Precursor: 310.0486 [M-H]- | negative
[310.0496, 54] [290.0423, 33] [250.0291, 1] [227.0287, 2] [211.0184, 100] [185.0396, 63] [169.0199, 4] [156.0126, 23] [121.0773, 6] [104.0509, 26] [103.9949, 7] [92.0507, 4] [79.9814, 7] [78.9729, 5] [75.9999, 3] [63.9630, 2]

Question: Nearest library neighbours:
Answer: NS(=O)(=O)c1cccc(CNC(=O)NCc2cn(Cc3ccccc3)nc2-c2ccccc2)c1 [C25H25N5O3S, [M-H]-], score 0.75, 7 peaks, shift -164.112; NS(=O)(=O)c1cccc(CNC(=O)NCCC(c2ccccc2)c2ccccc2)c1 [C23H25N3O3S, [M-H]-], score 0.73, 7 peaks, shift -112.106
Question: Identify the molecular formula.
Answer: C10H12F3N3O3S
Question: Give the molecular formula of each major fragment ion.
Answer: 290.0423 C10H10F2N3O3S-; 211.0184 C8H7N2O3S-; 156.0126 C6H6NO2S-; 104.0509 C7H6N-; 79.9814 H2NO2S-
Question: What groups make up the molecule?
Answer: sulfonamide; urea; benzene ring; trifluoromethyl
Question: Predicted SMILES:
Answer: C(NC(=O)NCC(F)(F)F)c1ccc(S(N)(=O)=O)cc1
Question: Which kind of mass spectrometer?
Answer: Bruker timsTOF Pro 2
Question: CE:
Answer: stepped 20/40/60 eV
Question: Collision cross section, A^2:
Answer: 171.8
